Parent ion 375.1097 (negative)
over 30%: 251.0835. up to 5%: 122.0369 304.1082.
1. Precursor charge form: [M-H]-
2. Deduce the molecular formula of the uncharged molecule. C20H16N4O4
3. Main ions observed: 251.0835 C15H11N2O2-
4. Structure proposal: Cc1cc(Oc2ccccc2)ccc1-c1nc(-c2cn(C)c(=O)[nH]c2=O)no1
5. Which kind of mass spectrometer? Bruker timsTOF Pro 2
6. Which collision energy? 40 eV
7. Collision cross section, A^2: 278.8
